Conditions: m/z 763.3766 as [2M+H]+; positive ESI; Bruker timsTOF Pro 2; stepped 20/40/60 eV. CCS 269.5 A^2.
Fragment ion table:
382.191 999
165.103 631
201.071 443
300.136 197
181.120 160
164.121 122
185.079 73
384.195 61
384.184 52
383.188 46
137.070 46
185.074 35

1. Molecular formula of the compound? C17H27N5O3S
2. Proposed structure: CCc1nn(C)c(CC)c1S(=O)(=O)NC1CCCOC1c1cnn(C)c1
